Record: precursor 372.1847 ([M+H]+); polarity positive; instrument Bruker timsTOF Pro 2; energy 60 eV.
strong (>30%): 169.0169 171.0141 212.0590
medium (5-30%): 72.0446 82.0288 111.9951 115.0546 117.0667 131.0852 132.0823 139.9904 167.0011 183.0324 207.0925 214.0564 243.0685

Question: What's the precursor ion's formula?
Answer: C21H27ClN3O+
Question: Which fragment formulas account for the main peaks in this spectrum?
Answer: 243.0685 C14H12ClN2+, 212.0590 C9H11ClN3O+, 207.0925 C14H11N2+, 183.0324 C8H8ClN2O+, 169.0169 C7H6ClN2O+, 139.9904 C6H3ClNO+, 115.0546 C9H7+, 111.9951 C5H3ClN+
Question: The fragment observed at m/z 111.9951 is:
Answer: C5H3ClN+
Question: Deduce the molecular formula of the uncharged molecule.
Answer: C21H26ClN3O
Question: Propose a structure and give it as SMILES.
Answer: CN(C)C(=O)c1cnc(N2CCc3ccc(C(C)(C)C)cc3C2)c(Cl)c1
